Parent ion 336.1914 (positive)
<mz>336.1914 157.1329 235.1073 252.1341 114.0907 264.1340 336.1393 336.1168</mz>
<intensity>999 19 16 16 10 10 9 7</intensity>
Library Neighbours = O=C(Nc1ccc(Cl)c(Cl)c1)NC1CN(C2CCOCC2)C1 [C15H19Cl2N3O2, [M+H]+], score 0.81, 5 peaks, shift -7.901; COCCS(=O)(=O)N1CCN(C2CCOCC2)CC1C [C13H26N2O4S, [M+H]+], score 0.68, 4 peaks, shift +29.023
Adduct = [M+H]+
Formula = C17H25N3O4
Rdbe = 7
Smiles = COc1cc(NC(=O)NC2CN(C3CCOCC3)C2)cc(OC)c1
Instrument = Orbitrap ID-X
Collision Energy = NCE 15
